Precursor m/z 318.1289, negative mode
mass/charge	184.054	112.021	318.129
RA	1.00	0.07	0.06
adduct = [M-H]-
formula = C16H21N3O2S
precursor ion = C16H20N3O2S-
smiles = Cc1nc(CNC(=O)NC(CO)Cc2ccccc2)sc1C
instrument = Bruker timsTOF Pro 2
collision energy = 20 eV
ccs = 181.9
